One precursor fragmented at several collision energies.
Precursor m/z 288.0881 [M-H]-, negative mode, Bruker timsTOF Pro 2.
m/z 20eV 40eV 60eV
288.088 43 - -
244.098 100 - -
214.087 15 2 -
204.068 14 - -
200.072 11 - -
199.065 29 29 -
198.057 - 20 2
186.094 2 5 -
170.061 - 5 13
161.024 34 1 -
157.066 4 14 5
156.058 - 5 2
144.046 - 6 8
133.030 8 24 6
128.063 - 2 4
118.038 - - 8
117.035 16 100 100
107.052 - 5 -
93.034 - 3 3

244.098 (C14H14NO3-) rules the low-energy spectrum, and 117.035 (C8H5O-) rules the high-energy one.
1. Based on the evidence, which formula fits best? C15H15NO5
2. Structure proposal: O=C(c1coc2ccccc12)N1CCOC(CC(=O)O)C1
3. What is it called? 2-[4-(1-benzofuran-3-carbonyl)morpholin-2-yl]acetic acid
